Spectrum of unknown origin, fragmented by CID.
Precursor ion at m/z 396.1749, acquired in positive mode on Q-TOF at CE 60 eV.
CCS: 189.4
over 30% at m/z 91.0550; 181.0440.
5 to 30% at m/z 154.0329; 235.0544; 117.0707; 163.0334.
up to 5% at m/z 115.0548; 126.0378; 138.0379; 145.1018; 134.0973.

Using [M+H]+, the arithmetic 396.1749 - 1.0073 gives 395.1676 Da for M.
Only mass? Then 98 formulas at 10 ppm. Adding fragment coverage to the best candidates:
C19H26FN3O3S -0.7 ppm, 100%
C14H27ClFN7OS +1.5 ppm, 95%
C22H25N3O2S +2.2 ppm, 100%
C12H23F2N9O2S +3.2 ppm, 100%
Candidate C22H25N3O2S preferred (+2.2 ppm, RDBE 12); candidates such as C19H26FN3O3S achieve the same coverage only with more heteroatom kinds.
Working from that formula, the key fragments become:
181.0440 C8H9N2OS+, loss of C14H17NO
163.0334 C8H7N2S+, loss of C14H19NO2
117.0707 C9H9+, loss of C13H17N3O2S
115.0548 C9H7+, loss of C13H19N3O2S
91.0550 C7H7+, loss of C15H19N3O2S
Likely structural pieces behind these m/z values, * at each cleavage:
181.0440 *n1cnc2sc(C)c(C)c2c1=O
Final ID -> Cc1sc2ncn(CCC(=O)NCC3(c4ccccc4)CCC3)c(=O)c2c1C | C22H25N3O2S
